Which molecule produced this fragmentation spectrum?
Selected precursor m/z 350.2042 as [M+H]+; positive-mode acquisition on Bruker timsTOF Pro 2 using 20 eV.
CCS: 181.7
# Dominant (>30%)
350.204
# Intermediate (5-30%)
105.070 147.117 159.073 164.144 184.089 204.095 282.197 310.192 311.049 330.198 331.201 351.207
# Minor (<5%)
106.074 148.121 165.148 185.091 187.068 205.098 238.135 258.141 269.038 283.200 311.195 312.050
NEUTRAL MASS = 349.1966
FRAGMENTS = 330.198 C19H25FN3O+, 310.192 C19H24N3O+, 282.197 C18H24N3+, 204.095 C8H12F2N3O+, 184.089 C8H11FN3O+, 159.073 C7H9F2N2+, 147.117 C11H15+
NEUTRAL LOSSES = FH (hydrogen fluoride) to 330.198
FORMULA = C19H25F2N3O
GROUPS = amide, benzene ring, pyrazole
SMILES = Cc1cccc(C(C)(C)CNC(=O)Cc2c(C)nn(C(F)F)c2C)c1
